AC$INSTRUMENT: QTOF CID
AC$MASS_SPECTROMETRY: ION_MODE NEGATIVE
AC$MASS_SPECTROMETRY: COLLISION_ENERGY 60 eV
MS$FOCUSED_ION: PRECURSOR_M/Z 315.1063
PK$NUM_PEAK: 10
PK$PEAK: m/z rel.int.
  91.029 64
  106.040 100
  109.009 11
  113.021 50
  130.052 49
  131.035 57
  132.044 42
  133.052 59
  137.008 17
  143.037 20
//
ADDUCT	[M-H]-
FORMULA	C16H14F2N4O
SMILES	c1(C2OCCC2Nc2ncnc3[nH]ccc23)ccc(F)c(F)c1
